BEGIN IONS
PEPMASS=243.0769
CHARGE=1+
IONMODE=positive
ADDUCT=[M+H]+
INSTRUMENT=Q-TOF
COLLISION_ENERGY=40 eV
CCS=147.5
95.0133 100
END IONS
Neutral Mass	242.0691
Candidate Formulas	C8H13F3N2OS (-1.8 ppm), C13H10N2O3 (+2.0 ppm), C10H17ClF2S (-4.7 ppm), C7H12F2N2O5 (-7.5 ppm); 22 CHNOPSFCl formulas within 10 ppm
Formula	C13H10N2O3
Precursor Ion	C13H11N2O3+
Smiles	COc1ccccc1-c1noc(-c2ccoc2)n1
